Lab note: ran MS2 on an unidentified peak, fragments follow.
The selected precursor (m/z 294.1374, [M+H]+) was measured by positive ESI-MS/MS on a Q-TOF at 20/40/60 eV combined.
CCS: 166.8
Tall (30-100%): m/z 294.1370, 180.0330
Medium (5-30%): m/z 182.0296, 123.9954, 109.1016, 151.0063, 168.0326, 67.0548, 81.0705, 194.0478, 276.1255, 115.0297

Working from [M+H]+: M = 294.1374 - 1.0073 = 293.1301 Da.
Taking C15H20ClN3O from the 24 candidates at 10 ppm (+2.2 ppm error, RDBE 7).
Main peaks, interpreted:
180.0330 C8H7ClN3+, loss of C7H14O
168.0326 C7H7ClN3+, loss of C8H14O
151.0063 C7H4ClN2+, loss of C8H17NO
123.9954 C6H3ClN+, loss of C9H18N2O
109.1016 C8H13+, loss of C7H8ClN3O
These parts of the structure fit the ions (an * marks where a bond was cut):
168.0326 *N(*)c1nc(C)c(C#N)cc1Cl
151.0063 *c1nc(C)c(C#N)cc1Cl
123.9954 *c1cc(Cl)c(*)nc1C
Correct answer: Cc1nc(N2CCCC(CCO)CC2)c(Cl)cc1C#N with formula C15H20ClN3O
